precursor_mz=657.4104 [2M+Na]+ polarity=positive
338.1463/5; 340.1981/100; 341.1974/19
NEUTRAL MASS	317.2103
FORMULA	C18H27N3O2
INSTRUMENT	Bruker timsTOF Pro 2
COLLISION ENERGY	20 eV
CCS	267.0
